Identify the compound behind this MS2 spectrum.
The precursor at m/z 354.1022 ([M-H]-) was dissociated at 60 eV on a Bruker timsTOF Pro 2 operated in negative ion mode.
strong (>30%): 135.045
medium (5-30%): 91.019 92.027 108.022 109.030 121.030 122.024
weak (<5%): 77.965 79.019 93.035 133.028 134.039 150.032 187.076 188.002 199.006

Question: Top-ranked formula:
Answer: C16H21NO6S
Question: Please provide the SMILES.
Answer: O=S(=O)(NC1CC(O)C12CCOCC2)c1cccc2c1OCCO2
